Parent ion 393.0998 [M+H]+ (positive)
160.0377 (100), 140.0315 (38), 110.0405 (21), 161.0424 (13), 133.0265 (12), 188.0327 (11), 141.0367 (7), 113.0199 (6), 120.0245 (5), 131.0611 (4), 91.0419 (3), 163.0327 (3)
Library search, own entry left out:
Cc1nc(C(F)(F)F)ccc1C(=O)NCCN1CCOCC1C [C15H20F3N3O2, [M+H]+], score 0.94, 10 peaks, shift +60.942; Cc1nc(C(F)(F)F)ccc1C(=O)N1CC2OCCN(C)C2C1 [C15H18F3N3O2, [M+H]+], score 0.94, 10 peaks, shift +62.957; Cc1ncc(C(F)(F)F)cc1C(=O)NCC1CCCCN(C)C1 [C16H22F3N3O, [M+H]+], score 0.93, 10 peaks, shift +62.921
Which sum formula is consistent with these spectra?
C18H15F3N4OS
Which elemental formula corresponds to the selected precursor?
C18H16F3N4OS+
Calculate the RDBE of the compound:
12
Which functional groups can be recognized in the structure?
amide; thioether; benzene ring; pyridine; pyrazole; trifluoromethyl
Candidate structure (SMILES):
C(=O)(Nc1c(SC)cnn1-c1ccccc1)c1ccc(C(F)(F)F)nc1C
Chemical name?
2-methyl-N-[4-(methylsulfanyl)-1-phenyl-1H-pyrazol-5-yl]-6-(trifluoromethyl)pyridine-3-carboxamide
Instrument:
Bruker timsTOF Pro 2
CE:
60 eV
CCS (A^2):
191.8
